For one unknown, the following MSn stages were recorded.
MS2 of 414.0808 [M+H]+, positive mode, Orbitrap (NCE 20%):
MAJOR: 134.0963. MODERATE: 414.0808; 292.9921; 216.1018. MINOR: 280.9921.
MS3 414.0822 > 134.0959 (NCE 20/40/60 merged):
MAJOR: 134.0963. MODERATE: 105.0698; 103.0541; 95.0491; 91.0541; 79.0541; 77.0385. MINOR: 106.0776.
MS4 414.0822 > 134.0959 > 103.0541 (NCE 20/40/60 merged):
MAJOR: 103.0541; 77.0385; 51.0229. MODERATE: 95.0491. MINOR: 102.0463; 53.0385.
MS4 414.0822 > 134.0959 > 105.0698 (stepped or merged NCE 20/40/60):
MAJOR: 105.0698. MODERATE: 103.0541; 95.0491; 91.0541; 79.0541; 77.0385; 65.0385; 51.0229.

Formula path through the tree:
C20H21BrN3O2+ -(C11H9BrN2O2)-> C9H12N+ -(CH5N)-> C8H7+
C20H21BrN3O2+ -(C11H9BrN2O2)-> C9H12N+ -(CH3N)-> C8H9+
Formula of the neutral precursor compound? C20H20BrN3O2. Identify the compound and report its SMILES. N(=Cc1ccc(Br)cc1)NC(=O)C1CC(=O)N(c2ccc(C)cc2C)C1.
